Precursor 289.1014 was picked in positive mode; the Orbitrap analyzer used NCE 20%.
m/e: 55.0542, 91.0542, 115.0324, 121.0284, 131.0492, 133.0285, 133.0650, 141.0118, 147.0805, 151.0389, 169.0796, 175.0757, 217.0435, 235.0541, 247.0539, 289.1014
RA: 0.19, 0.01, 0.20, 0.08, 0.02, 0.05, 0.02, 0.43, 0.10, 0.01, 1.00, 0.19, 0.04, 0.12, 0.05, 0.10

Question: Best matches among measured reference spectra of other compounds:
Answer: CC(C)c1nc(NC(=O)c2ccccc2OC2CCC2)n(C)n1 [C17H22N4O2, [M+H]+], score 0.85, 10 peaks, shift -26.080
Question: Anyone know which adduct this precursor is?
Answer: [M+H]+
Question: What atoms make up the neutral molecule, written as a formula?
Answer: C15H16N2O2S
Question: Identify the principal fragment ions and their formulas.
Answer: 235.0541 C11H11N2O2S+, 175.0757 C11H11O2+, 141.0118 C5H5N2OS+, 115.0324 C4H7N2S+, 55.0542 C4H7+
Question: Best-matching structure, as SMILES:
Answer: Cc1cnc(NC(=O)c2ccccc2OCC2CC2)s1
